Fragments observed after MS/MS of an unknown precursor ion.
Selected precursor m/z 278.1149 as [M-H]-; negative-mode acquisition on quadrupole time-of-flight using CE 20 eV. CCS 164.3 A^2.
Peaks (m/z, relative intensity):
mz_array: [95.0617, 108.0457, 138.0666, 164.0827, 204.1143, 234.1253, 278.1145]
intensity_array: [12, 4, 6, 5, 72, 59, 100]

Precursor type [M-H]-; M(neutral) = 278.1149 + 1.0073 = 279.1222 Da.
Q: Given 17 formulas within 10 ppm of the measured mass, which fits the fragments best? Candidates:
C13H17N3O4 +1.0 ppm, 100%
C10H18FN3O5 -3.1 ppm, 97%
C8H18ClN7O2 +4.0 ppm, 97%
C11H22NO5P -5.0 ppm, 96%
C12H20F2NO2P +7.9 ppm, 96%
Tied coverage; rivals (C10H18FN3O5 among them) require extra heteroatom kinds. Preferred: C13H17N3O4, +1.0 ppm, RDBE 7.
Assign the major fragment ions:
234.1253 C12H16N3O2-, loss of carbon dioxide (CO2)
204.1143 C11H14N3O-, loss of C2H2O3
164.0827 C8H10N3O-, loss of C5H6O3
138.0666 C6H8N3O-, loss of C7H8O3
108.0457 C6H6NO-, loss of C7H10N2O3
95.0617 C5H7N2-, loss of C8H9NO4
Which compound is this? rac-(3aR,6aR)-5-(1,4-dimethyl-1H-pyrazole-5-carbonyl)-hexahydro-1H-furo[3,4-c]pyrrole-3a-carboxylic acid, C13H17N3O4, SMILES Cc1cnn(C)c1C(=O)N1CC2COCC2(C(=O)O)C1.
Similar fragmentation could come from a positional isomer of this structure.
